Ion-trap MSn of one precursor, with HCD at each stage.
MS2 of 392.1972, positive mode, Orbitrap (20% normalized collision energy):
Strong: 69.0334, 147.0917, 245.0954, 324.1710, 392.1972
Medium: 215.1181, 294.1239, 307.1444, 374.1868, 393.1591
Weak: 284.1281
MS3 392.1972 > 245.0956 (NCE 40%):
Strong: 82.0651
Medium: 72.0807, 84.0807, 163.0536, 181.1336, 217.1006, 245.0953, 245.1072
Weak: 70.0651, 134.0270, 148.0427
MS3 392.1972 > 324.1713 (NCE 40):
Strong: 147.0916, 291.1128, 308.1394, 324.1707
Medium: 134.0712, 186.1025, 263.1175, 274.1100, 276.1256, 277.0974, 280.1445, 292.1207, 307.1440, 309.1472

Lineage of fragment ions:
C23H26N3O3+ -(C4H4O)-> C19H22N3O2+
1. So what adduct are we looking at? [M+H]+
2. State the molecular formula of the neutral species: C23H25N3O3
3. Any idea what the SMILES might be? CCC1=Nc2ccccc2N=C(NC(=O)C2CC2)C1c1ccc(OC)c(OC)c1
4. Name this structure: N-[3-(3,4-dimethoxyphenyl)-4-ethyl-3H-1,5-benzodiazepin-2-yl]cyclopropanecarboxamide
